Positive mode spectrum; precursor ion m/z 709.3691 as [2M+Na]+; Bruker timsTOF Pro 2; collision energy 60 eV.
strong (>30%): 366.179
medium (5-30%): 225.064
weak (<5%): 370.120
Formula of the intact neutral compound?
C19H25N3O3
Major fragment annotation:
366.179 C19H25N3NaO3+, 225.064 C11H10N2NaO2+
Translate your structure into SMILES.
O=C(NCC(=O)N1CCc2ccccc21)N1CCC2(CCOCC2)C1
